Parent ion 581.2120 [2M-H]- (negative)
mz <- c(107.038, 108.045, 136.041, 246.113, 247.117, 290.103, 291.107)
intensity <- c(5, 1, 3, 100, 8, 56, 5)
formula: C15H17NO5
smiles: CC1(C(=O)Nc2ccc(O)c(C(=O)O)c2)CC2CCC1O2
instrument: Bruker timsTOF Pro 2
collision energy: 60 eV
ccs: 238.0
